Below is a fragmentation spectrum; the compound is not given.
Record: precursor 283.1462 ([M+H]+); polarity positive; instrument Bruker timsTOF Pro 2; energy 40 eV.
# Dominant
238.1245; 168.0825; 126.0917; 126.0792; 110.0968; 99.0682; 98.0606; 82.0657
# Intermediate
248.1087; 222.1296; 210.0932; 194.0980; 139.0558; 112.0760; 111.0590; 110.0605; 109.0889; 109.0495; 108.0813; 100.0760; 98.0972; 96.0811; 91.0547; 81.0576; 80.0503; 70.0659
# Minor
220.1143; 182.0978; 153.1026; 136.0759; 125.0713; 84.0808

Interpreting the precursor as [M+H]+ gives M = 283.1462 - 1.0073, i.e. 282.1389 Da.
The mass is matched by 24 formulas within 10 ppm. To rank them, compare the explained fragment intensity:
C14H19FN2O3 +3.4 ppm, 89%
C7H16F2N8O2 +8.8 ppm, 72%
C8H20FN6O2P +7.0 ppm, 67%
Most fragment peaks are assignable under C14H19FN2O3, so it is kept (+3.4 ppm, RDBE 6).
Explaining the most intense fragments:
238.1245 C13H17FNO2+, loss of formamide (or NH3 + CO) (CH3NO)
168.0825 C9H11FNO+, loss of C5H9NO2
126.0917 C7H12NO+, loss of C7H8FNO2
126.0792 C6H10N2O+, loss of C8H10FO2
110.0968 C7H12N+, loss of C7H8FNO3
108.0813 C7H10N+, loss of C7H10FNO3
99.0682 C5H9NO+, loss of C9H11FNO2
98.0606 C5H8NO+, loss of C9H12FNO2
82.0657 C5H8N+, loss of C9H12FNO3
Annotated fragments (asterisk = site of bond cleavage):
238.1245 *C1(O)CCCN(CCOc2ccccc2F)C1
126.0917 *CCN1CCCC(*)(O)C1
126.0792 *N1CCCC(*)(C(N)=O)C1
99.0682 *N1CCCC(*)(O)C1
What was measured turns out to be C(N)(=O)C1(O)CCCN(CCOc2ccccc2F)C1, i.e. C14H19FN2O3.
Be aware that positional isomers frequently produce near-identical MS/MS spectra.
